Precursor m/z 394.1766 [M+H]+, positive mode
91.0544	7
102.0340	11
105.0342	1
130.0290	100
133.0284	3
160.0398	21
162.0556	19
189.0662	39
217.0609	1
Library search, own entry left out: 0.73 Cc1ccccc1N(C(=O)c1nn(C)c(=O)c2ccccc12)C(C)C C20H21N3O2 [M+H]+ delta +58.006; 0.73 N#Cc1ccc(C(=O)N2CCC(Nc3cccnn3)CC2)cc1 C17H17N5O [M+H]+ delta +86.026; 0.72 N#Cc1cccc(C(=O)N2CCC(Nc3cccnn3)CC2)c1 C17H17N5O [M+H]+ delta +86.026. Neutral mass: 393.1689. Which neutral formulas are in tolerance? C15H23N9O2S (-0.6 ppm), C22H23N3O4 (+1.2 ppm), C14H27N5O6S (+2.8 ppm), C15H30ClF2NO6 (-9.3 ppm); 99 CHNOPSFCl formulas within 10 ppm. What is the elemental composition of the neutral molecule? C22H23N3O4. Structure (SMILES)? COC(=O)c1nn(CC(=O)NC(C)CCc2ccccc2)c(=O)c2ccccc12. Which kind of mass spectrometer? Bruker timsTOF Pro 2. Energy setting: 60 eV. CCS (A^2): 264.2.
